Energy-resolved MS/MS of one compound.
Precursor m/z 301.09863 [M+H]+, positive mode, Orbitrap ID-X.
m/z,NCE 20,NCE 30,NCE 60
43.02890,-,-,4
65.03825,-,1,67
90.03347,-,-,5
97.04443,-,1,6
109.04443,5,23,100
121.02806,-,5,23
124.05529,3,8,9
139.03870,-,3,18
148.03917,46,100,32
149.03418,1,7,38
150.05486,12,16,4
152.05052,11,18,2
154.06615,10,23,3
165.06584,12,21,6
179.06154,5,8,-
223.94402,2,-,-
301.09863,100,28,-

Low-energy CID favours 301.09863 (C16H14FN2O3+), whereas high-energy CID favours 109.04443 (C7H6F+).
Question: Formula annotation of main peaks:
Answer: 165.06584 C8H9N2O2+, 154.06615 C8H9FNO+, 152.05052 C8H7FNO+, 150.05486 C8H8NO2+, 149.03418 C7H5N2O2+, 148.03917 C8H6NO2+, 121.02806 C7H5O2+, 109.04443 C7H6F+
Question: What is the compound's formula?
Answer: C16H13FN2O3
Question: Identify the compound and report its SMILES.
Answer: O=C(Cc1ccc(F)cc1)NN=Cc1ccc2c(c1)OCO2
